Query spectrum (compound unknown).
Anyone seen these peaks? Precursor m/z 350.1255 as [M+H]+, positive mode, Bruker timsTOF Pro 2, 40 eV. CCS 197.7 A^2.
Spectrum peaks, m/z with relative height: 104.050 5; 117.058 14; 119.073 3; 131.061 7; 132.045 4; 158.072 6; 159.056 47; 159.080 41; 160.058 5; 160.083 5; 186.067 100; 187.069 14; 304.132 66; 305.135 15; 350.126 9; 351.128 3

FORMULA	C18H15N5O3
SMILES	Cc1cc(C(=O)N2CCc3cc([N+](=O)[O-])ccc32)ccc1-n1cncn1
NAME	1-[3-methyl-4-(1H-1,2,4-triazol-1-yl)benzoyl]-5-nitro-2,3-dihydro-1H-indole
